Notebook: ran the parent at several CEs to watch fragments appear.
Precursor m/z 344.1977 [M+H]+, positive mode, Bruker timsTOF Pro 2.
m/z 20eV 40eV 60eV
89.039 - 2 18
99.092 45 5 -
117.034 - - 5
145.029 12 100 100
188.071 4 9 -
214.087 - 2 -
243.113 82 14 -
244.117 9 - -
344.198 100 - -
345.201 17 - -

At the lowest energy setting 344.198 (C19H26N3O3+) is the base peak; at the highest, 145.029 (C9H5O2+) is.
Fragments: 243.113 C14H15N2O2+, 145.029 C9H5O2+, 99.092 C5H11N2+, 89.039 C7H5+
Formula: C19H25N3O3
Smiles: CCC(C)NC(=O)CN1CCN(C(=O)c2coc3ccccc23)CC1
